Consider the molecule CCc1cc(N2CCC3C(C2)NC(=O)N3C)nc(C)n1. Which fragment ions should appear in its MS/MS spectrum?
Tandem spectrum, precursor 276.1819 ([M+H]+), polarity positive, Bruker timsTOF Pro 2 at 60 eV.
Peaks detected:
80.0502/32 C5H6N+
82.0660/11 C5H8N+
107.0610/26 C6H7N2+
108.0686/21 C6H8N2+
121.0765/33 C7H9N2+
122.0840/13 C7H10N2+
135.0831/15
136.0898/11
138.1032/14 C7H12N3+
150.1032/100 C8H12N3+
164.1186/17 C9H14N3+
202.1348/15 C12H16N3+
